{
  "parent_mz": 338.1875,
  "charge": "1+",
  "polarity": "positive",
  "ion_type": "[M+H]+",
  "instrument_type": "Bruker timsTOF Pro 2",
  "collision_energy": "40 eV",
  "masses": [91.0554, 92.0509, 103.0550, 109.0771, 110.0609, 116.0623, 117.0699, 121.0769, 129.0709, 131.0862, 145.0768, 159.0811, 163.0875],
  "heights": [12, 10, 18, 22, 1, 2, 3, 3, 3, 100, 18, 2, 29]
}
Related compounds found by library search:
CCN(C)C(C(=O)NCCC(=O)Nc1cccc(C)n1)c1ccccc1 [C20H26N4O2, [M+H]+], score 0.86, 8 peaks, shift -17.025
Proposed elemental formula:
C20H23N3O2
Give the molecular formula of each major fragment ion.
163.0875 C9H11N2O+; 145.0768 C9H9N2+; 131.0862 C10H11+; 129.0709 C10H9+; 109.0771 C6H9N2+; 103.0550 C8H7+; 92.0509 C6H6N+; 91.0554 C7H7+
Notes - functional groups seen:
amide; benzene ring; pyridine
Structure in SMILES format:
Cc1cccc(NC(=O)CCNC(=O)C2(c3ccccc3)CCC2)n1
